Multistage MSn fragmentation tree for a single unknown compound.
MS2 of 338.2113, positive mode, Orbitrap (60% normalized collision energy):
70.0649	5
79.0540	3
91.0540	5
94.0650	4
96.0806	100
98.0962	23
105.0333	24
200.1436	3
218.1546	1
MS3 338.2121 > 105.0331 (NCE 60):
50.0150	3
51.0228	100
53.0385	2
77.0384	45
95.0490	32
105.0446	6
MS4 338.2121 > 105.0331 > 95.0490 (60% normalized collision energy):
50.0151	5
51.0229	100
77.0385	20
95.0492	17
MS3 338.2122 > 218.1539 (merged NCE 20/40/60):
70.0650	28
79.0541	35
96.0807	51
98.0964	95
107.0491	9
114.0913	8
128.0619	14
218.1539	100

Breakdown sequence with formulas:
C22H28NO2+ -(C15H23NO)-> C7H5O+
C22H28NO2+ -(C8H8O)-> C14H20NO+
adduct	[M+H]+
formula	C22H27NO2
class	Organooxygen compounds / Carbonyl compounds
np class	Alkaloids > Lysine alkaloids > Piperidine alkaloids
smiles	CN1C(CC(=O)c2ccccc2)CCCC1CC(O)c1ccccc1
name	lobeline
